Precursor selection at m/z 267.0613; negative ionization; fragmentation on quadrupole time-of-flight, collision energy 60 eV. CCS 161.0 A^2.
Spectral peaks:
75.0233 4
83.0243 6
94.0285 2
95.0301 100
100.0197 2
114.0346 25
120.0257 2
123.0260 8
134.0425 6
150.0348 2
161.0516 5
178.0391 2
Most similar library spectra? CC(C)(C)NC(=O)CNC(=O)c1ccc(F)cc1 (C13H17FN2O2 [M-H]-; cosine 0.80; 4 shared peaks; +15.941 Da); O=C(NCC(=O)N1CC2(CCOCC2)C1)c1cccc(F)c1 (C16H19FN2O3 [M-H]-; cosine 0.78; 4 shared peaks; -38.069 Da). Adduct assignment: [M-H]-. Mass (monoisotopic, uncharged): 268.0682. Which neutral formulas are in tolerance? C12H10F6 (-0.3 ppm), C6H12F4N2O5 (+1.3 ppm), C12H13FN2O2S (+1.5 ppm), C7H8F4N6O (-3.7 ppm); 31 CHNOPSFCl formulas within 10 ppm. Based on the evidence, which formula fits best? C12H13FN2O2S. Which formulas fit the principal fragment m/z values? 123.0260 C7H4FO-, 114.0346 C8H4N-, 95.0301 C6H4F-. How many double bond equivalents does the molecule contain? 7. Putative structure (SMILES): O=C(CNC(=O)c1ccc(F)cc1)NC1CSC1.
